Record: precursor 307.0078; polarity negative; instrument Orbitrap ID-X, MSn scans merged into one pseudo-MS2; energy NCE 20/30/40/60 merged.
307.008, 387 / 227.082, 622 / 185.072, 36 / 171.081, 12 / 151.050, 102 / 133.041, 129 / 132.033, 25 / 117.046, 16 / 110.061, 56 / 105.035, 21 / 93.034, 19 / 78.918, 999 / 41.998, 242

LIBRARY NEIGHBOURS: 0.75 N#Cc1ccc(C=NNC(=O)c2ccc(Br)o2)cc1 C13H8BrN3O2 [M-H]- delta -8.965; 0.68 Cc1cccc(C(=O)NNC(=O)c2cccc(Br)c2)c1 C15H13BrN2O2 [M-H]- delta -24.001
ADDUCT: [M-H]-
NEUTRAL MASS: 308.0160
FORMULA: C13H13BrN2O2
FRAGMENTS: 227.082 C13H11N2O2-, 151.050 C7H7N2O2-, 133.041 C7H5N2O-, 78.918 Br-, 41.998 CNO-
NEUTRAL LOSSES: BrH (hydrogen bromide) to 227.082
GROUPS: amide, ketone, benzene ring, aryl bromide
SMILES: O=C1C=C(NNC(=O)c2ccccc2Br)CCC1
